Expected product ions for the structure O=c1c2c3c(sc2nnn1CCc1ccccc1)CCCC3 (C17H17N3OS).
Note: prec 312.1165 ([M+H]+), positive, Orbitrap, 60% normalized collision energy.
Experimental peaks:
79.054 18, 91.054 7, 95.049 7, 103.054 12, 105.069 100, 109.076 4, 123.024 3, 208.053 4
